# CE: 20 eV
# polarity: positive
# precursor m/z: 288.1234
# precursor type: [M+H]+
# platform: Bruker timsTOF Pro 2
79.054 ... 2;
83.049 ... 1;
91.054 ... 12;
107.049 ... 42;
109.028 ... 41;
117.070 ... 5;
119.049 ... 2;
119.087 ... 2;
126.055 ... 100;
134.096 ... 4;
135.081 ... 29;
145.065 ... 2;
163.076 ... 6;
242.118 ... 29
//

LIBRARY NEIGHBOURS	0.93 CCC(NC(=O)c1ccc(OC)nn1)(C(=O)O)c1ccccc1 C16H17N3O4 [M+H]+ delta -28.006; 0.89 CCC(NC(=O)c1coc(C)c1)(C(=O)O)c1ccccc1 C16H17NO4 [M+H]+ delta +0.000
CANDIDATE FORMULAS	C7H19FN5O4P (+0.9 ppm), C16H17NO4 (+1.3 ppm), C11H20F3NO2S (-2.0 ppm), C10H18N5O3P (+4.9 ppm), C11H17F4NO3 (+5.8 ppm); 31 CHNOPSFCl formulas within 10 ppm
FORMULA	C16H17NO4
PRECURSOR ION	C16H18NO4+
FRAGMENTS	242.118 C15H16NO2+; 163.076 C10H11O2+; 135.081 C9H11O+; 126.055 C6H8NO2+; 117.070 C9H9+; 109.028 C6H5O2+; 107.049 C7H7O+; 91.054 C7H7+
GROUPS	carboxylic acid, amide, benzene ring, furan
SMILES	CCC(NC(=O)c1ccc(C)o1)(C(=O)O)c1ccccc1
